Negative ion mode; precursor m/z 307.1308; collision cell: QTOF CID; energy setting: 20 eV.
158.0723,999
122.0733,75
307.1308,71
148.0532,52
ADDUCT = [M-H]-
NEUTRAL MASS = 308.1386
FORMULA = C16H16N6O
FRAGMENTS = 158.0723 C9H8N3-, 148.0532 C7H6N3O-, 122.0733 C6H8N3-
GROUPS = amide, pyridine, imidazole, pyrazole
SMILES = Cc1c(C(=O)NC2(c3ncc[nH]3)CC2)cnn1-c1ccccn1
NAME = N-[1-(1H-imidazol-2-yl)cyclopropyl]-5-methyl-1-(pyridin-2-yl)-1H-pyrazole-4-carboxamide
